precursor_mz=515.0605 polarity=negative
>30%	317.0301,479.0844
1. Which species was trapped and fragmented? [M+Cl]-
2. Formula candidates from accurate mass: C21H20O13 (+1.5 ppm), C22H28Cl2F2OS2 (-3.3 ppm), C22H21FO9S (+4.3 ppm), C29H13ClN6 (+4.3 ppm); 239 CHNOPSFCl formulas within 5 ppm
3. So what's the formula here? C21H20O13
4. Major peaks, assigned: 479.0844 C21H19O13-; 317.0301 C15H9O8-
5. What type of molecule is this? Phenylpropanoids and polyketides > Flavonoids
6. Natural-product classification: Shikimates and Phenylpropanoids; Flavonoids
7. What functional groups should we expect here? phenol, alcohol, glycoside, benzene ring
8. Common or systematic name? Gossypin
9. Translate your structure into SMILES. O=c1c(O)c(-c2ccc(O)c(O)c2)oc2c(OC3OC(CO)C(O)C(O)C3O)c(O)cc(O)c12
10. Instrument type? Orbitrap ID-X
11. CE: NCE 20
